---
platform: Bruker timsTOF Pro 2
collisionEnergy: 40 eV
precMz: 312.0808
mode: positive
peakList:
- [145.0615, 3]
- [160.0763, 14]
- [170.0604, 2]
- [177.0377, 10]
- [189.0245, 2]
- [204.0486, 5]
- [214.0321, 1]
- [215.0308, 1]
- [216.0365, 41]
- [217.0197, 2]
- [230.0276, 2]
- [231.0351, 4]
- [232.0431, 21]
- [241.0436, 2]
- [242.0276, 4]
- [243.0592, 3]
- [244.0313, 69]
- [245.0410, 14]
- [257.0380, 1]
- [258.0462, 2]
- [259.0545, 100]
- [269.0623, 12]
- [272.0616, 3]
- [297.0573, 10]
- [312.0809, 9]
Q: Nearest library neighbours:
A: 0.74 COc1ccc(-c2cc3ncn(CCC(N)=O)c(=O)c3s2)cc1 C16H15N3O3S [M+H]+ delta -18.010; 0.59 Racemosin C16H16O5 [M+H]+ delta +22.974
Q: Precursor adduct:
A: [M+H]+
Q: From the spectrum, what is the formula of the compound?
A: C16H13N3O2S
Q: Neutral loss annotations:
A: CH3 (a methyl radical) to 297.0573
Q: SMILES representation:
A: c1(-c2cc3ncn(CCC#N)c(=O)c3s2)ccc(OC)cc1
